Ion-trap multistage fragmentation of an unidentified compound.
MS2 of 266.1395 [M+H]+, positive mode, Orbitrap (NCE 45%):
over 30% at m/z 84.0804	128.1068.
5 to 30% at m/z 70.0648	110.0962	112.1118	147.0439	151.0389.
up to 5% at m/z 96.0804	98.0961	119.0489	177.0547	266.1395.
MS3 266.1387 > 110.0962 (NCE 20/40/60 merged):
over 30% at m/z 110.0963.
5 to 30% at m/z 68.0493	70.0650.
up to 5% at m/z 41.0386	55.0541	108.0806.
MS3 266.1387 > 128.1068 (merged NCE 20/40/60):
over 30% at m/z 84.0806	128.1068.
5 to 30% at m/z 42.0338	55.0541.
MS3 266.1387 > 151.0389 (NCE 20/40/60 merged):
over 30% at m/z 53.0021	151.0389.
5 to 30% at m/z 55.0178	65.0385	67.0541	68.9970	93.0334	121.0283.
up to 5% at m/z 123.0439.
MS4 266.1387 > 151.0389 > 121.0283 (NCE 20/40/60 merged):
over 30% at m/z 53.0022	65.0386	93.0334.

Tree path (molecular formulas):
C14H20NO4+ -(C7H8O4)-> C7H12N+
C14H20NO4+ -(C7H6O3)-> C7H14NO+
C14H20NO4+ -(C6H13NO)-> C8H7O3+ -(CH2O)-> C7H5O2+
Formula: C14H19NO4. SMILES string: OC(COc1ccc2c(c1)OCO2)CN1CCCC1.
